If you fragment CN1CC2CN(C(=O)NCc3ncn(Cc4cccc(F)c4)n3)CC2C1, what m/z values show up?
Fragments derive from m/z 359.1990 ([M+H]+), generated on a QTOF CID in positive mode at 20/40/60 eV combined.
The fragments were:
127.124 (100, C7H15N2+), 359.200 (60, C18H24FN6O+), 109.046 (18, C7H6F+), 125.108 (15, C7H13N2+), 247.100 (7, C12H12FN4O+), 190.079 (3, C10H9FN3+), 233.085 (3, C11H10FN4O+), 153.103 (3, C8H13N2O+), 94.066 (2), 82.067 (2, C5H8N+)
CCS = 182.6
